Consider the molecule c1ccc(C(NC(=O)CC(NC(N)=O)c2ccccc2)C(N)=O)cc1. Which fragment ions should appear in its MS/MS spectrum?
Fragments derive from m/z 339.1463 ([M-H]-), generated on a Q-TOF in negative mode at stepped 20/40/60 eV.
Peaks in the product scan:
296.142 = 0.81
279.114 = 0.11
278.128 = 0.06
253.135 = 0.38
236.108 = 0.54
148.077 = 1.00
104.051 = 0.12
103.056 = 0.06
CCS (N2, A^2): 182.5
